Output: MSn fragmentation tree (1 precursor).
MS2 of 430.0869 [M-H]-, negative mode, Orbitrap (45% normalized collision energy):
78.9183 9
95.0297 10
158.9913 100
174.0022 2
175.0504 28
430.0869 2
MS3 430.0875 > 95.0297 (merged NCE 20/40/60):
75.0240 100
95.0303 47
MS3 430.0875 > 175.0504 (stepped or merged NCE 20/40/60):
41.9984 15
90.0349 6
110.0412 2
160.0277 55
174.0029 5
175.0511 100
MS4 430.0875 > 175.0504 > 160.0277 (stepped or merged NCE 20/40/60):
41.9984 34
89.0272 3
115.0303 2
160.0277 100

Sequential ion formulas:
C20H17FN3O5S- -(C14H13N3O5S)-> C6H4F-
C20H17FN3O5S- -(C11H10FNO3S)-> C9H7N2O2- -(CH3)-> C8H4N2O2-
Empirical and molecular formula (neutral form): C20H18FN3O5S
Inferred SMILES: CN1C(=O)c2cccc(NC(=O)C3CCCN3S(=O)(=O)c3ccc(F)cc3)c2C1=O
